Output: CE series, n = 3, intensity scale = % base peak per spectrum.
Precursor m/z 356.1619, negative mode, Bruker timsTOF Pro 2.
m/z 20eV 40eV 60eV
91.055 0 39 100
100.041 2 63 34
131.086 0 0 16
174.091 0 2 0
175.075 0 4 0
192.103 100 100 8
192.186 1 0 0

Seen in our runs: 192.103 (C11H14NO2-) tops the low-energy scan, 91.055 (C7H7-) tops the high-energy scan.
ADDUCT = [M-H]-
FRAGMENTS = 192.103 C11H14NO2-, 131.086 C10H11-, 100.041 C4H6NO2-, 91.055 C7H7-
FORMULA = C19H23N3O4
SMILES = C(CC(=O)O)C(Cc1ccccc1)NC(=O)Nc1cn(C)c(=O)cc1C
NAME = 4-{[(1,4-dimethyl-6-oxo-1,6-dihydropyridin-3-yl)carbamoyl]amino}-5-phenylpentanoic acid
